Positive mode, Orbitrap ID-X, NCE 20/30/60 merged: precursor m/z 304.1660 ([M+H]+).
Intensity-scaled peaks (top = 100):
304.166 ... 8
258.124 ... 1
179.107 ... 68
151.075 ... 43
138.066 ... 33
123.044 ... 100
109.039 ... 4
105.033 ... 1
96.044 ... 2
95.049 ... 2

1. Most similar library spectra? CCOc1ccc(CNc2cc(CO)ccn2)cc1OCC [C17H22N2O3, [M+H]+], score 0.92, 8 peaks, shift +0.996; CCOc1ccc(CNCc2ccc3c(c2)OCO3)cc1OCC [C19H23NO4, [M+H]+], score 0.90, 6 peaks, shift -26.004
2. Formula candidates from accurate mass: C9H21N9OS (-0.8 ppm), C16H21N3O3 (+1.4 ppm), C11H24F3N3OS (-1.6 ppm); 12 CHNOPSFCl formulas within 5 ppm
3. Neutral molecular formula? C16H21N3O3
4. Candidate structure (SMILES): CCOc1ccc(CNc2nc(=O)cc(C)[nH]2)cc1OCC
